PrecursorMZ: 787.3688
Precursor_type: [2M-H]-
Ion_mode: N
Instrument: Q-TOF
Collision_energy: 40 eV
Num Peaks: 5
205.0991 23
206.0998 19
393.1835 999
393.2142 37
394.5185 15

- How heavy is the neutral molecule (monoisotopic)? 394.1893
- Precursor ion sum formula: C46H51N4O8-
- Which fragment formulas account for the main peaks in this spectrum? 393.1835 C23H25N2O4-
- Composition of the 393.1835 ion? C23H25N2O4-
- What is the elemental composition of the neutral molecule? C23H26N2O4
- Anyone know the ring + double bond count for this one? 12
- Contained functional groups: amide; phenol; benzene ring; piperazine
- Identify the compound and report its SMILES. O=C(COc1ccc2c(c1)CCCC2)N1CCN(C(=O)c2ccccc2O)CC1
